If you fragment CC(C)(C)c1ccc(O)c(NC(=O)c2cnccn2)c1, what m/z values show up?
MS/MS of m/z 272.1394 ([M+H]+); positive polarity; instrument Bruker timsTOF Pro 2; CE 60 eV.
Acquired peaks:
79.0297   43 / 91.0551   10 / 105.0701   9 / 106.0411   8 / 133.0657   14 / 170.0713   10 / 196.0867   5 / 198.0666   18 / 210.1038   13 / 224.0825   22 / 238.0979   100
Ion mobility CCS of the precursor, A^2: 165.6
